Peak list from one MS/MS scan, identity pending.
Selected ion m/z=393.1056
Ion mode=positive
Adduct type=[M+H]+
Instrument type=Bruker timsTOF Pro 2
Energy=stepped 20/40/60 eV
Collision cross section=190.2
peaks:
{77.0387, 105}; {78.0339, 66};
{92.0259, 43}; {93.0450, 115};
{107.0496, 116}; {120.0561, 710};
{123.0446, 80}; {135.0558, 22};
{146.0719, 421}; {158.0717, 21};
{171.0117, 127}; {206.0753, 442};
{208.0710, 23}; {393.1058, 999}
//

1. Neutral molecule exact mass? 392.0977
2. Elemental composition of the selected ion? C17H21N4O3S2+
3. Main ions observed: 206.0753 C10H12N3S+, 146.0719 C8H8N3+, 120.0561 C6H6N3+
4. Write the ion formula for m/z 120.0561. C6H6N3+
5. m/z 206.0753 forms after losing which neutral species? C7H9NO3S
6. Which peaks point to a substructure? 77.0387 = phenyl
7. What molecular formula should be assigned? C17H20N4O3S2
8. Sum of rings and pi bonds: 10
9. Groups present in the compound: methoxy, sulfonamide, thioether, benzene ring, pyridine
10. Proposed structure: COc1ccc(S(=O)(=O)NC(CCSC)c2nnc3ccccn23)cc1
